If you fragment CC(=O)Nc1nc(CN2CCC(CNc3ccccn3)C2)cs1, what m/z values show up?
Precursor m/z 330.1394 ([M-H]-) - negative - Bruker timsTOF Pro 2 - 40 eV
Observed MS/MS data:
Mass | Abundance | annotation
83.024 | 100 | 
106.043 | 11 | 
107.051 | 8 | 
111.002 | 30 | C4H3N2S-
112.009 | 16 | C4H4N2S-
133.065 | 7 | 
154.018 | 4 | 
330.135 | 14 | C16H20N5OS-
